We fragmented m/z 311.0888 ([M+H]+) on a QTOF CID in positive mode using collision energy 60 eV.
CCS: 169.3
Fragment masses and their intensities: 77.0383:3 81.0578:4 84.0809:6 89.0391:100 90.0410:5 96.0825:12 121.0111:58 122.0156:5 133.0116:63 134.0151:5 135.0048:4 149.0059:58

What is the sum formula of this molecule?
C14H18N2O2S2
SMILES:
CN(C)CC1CN(S(=O)(=O)c2csc3ccccc23)C1
